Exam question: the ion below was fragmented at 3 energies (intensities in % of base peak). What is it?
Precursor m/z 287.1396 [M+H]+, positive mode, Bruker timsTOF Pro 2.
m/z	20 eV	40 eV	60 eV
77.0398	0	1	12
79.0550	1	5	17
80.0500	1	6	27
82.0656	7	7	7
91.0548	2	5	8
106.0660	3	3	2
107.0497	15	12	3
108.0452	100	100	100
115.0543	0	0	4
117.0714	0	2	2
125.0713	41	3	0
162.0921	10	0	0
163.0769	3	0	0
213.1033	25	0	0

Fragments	213.1033 C13H13N2O+; 125.0713 C6H9N2O+; 108.0452 C6H6NO+; 80.0500 C5H6N+; 79.0550 C6H7+; 77.0398 C6H5+
Formula	C16H18N2O3
Smiles	CC(C(=O)O)C(NC(=O)c1cccn1C)c1ccccc1
